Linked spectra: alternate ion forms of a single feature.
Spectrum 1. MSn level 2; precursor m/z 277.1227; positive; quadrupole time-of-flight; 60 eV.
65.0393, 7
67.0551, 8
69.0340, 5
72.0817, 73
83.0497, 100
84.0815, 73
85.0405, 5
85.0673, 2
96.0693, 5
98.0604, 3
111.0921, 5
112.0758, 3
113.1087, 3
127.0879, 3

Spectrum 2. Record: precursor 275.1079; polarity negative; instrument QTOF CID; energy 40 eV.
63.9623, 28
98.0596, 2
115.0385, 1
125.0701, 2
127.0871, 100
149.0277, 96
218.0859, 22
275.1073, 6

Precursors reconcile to 276.1154 from 277.1227 as [M+H]+, 276.1152 from 275.1079 as [M-H]-.
{"formula": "C11H20N2O4S", "fragments": "from the [M-H]- precursor, 218.0859 C9H16NO3S-, 149.0277 C5H9O3S-, 127.0871 C6H11N2O-, 63.9623 O2S-", "smiles": "CC1(C)CNC(=O)C1NS(=O)(=O)CC1CCOC1"}
